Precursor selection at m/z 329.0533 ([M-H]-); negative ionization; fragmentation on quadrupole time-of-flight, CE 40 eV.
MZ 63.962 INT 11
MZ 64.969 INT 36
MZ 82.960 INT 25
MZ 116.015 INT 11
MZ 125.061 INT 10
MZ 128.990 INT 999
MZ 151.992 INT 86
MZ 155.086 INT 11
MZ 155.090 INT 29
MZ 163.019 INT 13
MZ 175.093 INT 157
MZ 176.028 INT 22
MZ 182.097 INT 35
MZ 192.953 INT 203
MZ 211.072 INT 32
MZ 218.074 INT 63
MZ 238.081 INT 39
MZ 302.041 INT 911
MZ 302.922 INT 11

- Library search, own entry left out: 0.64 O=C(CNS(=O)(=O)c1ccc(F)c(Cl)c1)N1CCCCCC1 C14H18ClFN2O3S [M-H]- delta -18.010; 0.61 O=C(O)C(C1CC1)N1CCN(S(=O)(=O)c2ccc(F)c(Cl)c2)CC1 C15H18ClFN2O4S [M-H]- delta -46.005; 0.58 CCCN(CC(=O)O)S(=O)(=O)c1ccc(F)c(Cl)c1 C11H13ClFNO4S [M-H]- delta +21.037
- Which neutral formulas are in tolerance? C14H16ClFN2O2S (+0.2 ppm), C9H13F3N4O4S (-1.2 ppm), C13H15ClN2O6 (-3.9 ppm), C16H15N2O2PS (+4.2 ppm); 100 CHNOPSFCl formulas within 10 ppm
- State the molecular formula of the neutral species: C14H16ClFN2O2S
- Parent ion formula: C14H15ClFN2O2S-
- Peak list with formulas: 302.041 C13H14ClFNO2S-, 211.072 C10H12FN2S-, 192.953 C6H3ClFO2S-, 128.990 C6H3ClF-, 64.969 HO2S-
- Please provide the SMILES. c1ccc(Cl)c(F)c1S(=O)(=O)NC(C#N)C1CCCCC1
